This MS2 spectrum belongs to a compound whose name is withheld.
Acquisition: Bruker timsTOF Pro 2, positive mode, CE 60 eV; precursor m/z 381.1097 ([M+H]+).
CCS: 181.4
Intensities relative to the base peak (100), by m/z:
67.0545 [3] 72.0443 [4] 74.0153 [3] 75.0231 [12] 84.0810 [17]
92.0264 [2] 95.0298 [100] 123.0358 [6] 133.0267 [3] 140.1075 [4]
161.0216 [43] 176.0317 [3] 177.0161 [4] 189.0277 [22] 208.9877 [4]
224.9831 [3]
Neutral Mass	380.1018
Fragments	208.9877 C7H4F3O2S+, 161.0216 C7H4F3O+, 140.1075 C8H14NO+, 133.0267 C6H4F3+, 84.0810 C5H10N+, 75.0231 C6H3+, 74.0153 C6H2+, 72.0443 C3H6NO+
Formula	C15H19F3N2O4S
Rdbe	6
Groups	amide; sulfonamide; benzene ring; trifluoromethyl
Smiles	CCNC(=O)C1(NS(=O)(=O)c2ccc(OC(F)(F)F)cc2)CCCC1
